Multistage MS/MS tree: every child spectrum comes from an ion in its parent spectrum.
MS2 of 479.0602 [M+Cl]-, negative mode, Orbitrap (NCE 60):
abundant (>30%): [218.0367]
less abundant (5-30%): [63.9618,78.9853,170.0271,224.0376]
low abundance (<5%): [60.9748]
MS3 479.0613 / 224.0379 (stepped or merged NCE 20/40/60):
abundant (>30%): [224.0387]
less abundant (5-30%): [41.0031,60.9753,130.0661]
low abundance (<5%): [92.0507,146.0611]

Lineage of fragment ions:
C22H21Cl2N2O4S-, minus C12H11Cl2NO gives C10H10NO3S-
Q: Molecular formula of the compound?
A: C22H21ClN2O4S
Q: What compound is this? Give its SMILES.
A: CC(C(=O)Nc1cc(Cl)ccc1Oc1ccccc1)N(c1ccccc1)S(C)(=O)=O
